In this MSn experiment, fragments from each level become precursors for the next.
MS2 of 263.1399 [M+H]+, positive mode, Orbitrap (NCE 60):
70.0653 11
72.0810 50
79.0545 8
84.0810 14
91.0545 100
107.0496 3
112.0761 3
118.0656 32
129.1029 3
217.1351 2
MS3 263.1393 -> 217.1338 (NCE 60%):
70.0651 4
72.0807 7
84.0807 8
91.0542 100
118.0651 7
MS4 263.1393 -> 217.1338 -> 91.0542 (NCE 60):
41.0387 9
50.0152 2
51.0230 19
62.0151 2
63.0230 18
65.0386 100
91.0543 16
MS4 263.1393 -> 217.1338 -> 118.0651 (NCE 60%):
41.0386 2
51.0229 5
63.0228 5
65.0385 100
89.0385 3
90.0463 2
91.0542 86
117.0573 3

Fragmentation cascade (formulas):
C14H19N2O3+ -(CH2O2)-> C13H17N2O+ -(C6H10N2O)-> C7H7+
C14H19N2O3+ -(CH2O2)-> C13H17N2O+ -(C5H9NO)-> C8H8N+
What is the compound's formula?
C14H18N2O3
SMILES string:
O=C(NCC(=O)N1CCCC1)C(O)c1ccccc1
